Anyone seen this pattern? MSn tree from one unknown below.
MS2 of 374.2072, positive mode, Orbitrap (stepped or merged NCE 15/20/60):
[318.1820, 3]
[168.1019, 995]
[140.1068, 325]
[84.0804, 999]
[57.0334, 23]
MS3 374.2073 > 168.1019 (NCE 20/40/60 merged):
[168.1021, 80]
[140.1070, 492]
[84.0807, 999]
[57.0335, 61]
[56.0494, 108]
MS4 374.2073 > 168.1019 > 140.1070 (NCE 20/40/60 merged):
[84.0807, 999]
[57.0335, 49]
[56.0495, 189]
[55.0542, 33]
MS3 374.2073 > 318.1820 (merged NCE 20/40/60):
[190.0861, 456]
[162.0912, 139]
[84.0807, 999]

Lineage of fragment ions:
C20H28N3O4+ -(C11H14N2O2)-> C9H14NO2+ -(CO)-> C8H14NO+
C20H28N3O4+ -(C3H4O)-> C17H24N3O3+
{"adduct": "[M+H]+", "formula": "C20H27N3O4", "smiles": "CCC(=O)N1CCCCC1C(=O)NC1CC(=O)N(c2cccc(OC)c2)C1"}
